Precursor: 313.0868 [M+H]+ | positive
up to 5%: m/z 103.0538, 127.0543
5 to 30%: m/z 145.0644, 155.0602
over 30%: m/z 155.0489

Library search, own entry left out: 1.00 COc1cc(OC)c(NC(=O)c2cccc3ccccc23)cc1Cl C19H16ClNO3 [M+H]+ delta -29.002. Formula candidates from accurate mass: C14H12N6OS (+0.6 ppm), C19H14F2S (+3.5 ppm), C13H16N2O5S (+4.9 ppm); 35 CHNOPSFCl formulas within 5 ppm. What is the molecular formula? C14H12N6OS. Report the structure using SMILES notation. Cn1nnc(NC(=S)NC(=O)c2cccc3ccccc23)n1. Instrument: Orbitrap ID-X. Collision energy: NCE 15/20/60 merged.
